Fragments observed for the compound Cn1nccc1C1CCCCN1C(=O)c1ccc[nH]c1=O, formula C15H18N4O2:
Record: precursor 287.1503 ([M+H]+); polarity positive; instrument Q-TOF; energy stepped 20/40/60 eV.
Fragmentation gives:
SHORT (up to 5%): 80.0500, 83.0608, 93.0577, 94.0655, 97.0766, 107.0663, 108.0812, 133.0767 | MEDIUM (5 to 30%): 94.0293, 95.0609, 121.0765, 166.1343, 269.1401, 287.1508 | TALL (over 30%): 122.0240, 149.1078
CCS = 172.2
